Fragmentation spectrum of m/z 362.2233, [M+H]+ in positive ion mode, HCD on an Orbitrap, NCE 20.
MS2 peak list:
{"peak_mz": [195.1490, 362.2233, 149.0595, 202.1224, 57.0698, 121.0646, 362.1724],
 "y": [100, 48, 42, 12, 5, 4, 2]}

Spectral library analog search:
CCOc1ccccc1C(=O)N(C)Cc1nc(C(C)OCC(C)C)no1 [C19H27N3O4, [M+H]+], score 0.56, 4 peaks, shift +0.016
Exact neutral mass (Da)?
361.2166
Which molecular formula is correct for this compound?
C20H28FN3O2
Precursor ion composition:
C20H29FN3O2+
Is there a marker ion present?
57.0698 = butyl cation
SMILES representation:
N1(C(C)C(=O)N(C)Cc2cccc(F)c2)CCC(N2CCCC2=O)CC1
